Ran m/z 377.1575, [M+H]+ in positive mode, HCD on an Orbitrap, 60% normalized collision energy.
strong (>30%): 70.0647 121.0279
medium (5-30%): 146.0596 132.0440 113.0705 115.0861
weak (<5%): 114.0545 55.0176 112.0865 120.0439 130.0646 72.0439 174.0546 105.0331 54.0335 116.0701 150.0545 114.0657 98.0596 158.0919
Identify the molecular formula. C16H20N6O5
2D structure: NC(=O)NCCCC(NC(=O)CCn1nnc2ccccc2c1=O)C(=O)O
